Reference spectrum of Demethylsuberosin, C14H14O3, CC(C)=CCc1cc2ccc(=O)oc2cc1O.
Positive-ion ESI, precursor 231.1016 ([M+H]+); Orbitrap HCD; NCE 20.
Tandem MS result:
+++ above 30% of base peak: m/z 231.1021 [C14H15O3+], 175.0392 [C10H7O3+]
+ below 5%: m/z 171.0806 [C12H11O+], 145.1011, 124.0505
